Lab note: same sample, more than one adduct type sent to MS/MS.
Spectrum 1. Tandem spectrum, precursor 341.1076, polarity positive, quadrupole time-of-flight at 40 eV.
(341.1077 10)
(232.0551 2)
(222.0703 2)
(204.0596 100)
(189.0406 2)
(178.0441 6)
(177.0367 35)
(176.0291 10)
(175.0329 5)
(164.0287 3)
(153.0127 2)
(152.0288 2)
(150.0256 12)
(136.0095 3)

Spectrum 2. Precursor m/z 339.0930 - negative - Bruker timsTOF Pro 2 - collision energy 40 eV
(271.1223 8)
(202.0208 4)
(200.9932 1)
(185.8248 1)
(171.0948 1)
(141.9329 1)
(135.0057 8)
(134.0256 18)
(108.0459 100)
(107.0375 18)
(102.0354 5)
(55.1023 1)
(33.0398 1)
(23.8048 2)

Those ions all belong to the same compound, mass 340.1003 from 341.1076 as [M+H]+; 340.1003 from 339.0930 as [M-H]-.
{"formula": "C17H16N4O2S", "fragments": "from the [M+H]+ precursor, 204.0596 C10H10N3S+, 178.0441 C8H8N3S+, 176.0291 C8H6N3S+, 175.0329 C9H7N2S+", "smiles": "O=C(Nc1ccccc1O)C1CCCN1c1ncnc2sccc12"}
